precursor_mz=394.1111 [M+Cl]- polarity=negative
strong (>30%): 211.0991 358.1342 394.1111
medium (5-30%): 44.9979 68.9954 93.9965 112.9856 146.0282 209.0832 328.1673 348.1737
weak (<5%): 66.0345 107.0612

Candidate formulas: C17H27ClNO3P (0.0 ppm), C11H20F3N5O5 (+0.1 ppm), C17H21N5O2S (+0.3 ppm), C16H23ClFN3O3 (+1.4 ppm), C14H19F6N3O (-4.3 ppm); 33 CHNOPSFCl formulas within 5 ppm. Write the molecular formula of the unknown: C17H21N5O2S. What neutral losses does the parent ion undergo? ClH (hydrogen chloride) to 358.1342. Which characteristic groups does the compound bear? sulfonamide; pyridine; pyrimidine. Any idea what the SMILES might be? n1cccc(-c2nc3c(c(NC4CC(NS(C)(=O)=O)C4)n2)CCC3)c1. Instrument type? Orbitrap ID-X. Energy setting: stepped or merged NCE 15/20/60.
